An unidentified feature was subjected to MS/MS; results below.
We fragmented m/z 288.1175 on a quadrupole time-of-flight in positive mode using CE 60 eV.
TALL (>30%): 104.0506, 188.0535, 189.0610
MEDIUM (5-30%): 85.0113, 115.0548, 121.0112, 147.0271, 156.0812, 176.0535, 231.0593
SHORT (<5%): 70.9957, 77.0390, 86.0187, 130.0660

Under [M+H]+, neutral M equals 288.1175 - 1.0073 = 287.1102 Da.
Even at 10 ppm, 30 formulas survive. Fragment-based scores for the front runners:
C12H18FN3O2S -0.5 ppm, 50%
C13H22NO2PS -2.3 ppm, 50%
C9H16F3N3O4 +3.2 ppm, 43%
C15H17N3OS +3.4 ppm, 89%
C8H14FN9S +8.8 ppm, 85%
Formula C15H17N3OS matches the most product ion signal (+3.4 ppm, 9 rings plus double bonds).
Which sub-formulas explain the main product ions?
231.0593 C12H11N2OS+, loss of C3H7N
189.0610 C11H11NS+, loss of C4H7N2O
188.0535 C11H10NS+, loss of C4H8N2O
176.0535 C10H10NS+, loss of C5H8N2O
77.0390 C6H5+, loss of C9H13N3OS; phenyl
Rough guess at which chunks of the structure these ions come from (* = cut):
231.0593 *C(=O)NCc1sc(-c2ccccc2)nc1C
189.0610 *Cc1sc(-c2ccccc2)nc1C
188.0535 *Cc1sc(-c2ccccc2)nc1C
176.0535 *c1sc(-c2ccccc2)nc1C
The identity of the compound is N(Cc1sc(-c2ccccc2)nc1C)C(=O)NC1CC1, formula C15H17N3OS.
